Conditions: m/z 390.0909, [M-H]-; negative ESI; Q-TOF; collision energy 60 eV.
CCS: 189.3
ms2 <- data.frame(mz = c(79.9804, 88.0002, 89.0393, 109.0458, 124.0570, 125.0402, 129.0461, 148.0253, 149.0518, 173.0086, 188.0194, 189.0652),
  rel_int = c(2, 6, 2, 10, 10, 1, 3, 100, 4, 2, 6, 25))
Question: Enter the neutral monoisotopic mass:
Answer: 391.0978
Question: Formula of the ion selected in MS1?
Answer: C16H16F4N3O2S-
Question: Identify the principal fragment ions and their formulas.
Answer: 188.0194 C7H7FNO2S-; 149.0518 C8H6FN2-; 129.0461 C8H5N2-; 109.0458 C7H6F-
Question: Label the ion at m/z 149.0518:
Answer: C8H6FN2-
Question: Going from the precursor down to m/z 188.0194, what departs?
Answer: C9H9F3N2
Question: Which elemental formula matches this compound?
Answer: C16H17F4N3O2S
Question: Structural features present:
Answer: sulfonamide; benzene ring; imidazole; trifluoromethyl; aryl fluoride
Question: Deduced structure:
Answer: Cc1ccc(S(=O)(=O)NCC2CCc3nc(C(F)(F)F)cn3C2)cc1F
Question: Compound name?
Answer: 3-fluoro-4-methyl-N-{[2-(trifluoromethyl)-5H,6H,7H,8H-imidazo[1,2-a]pyridin-6-yl]methyl}benzene-1-sulfonamide
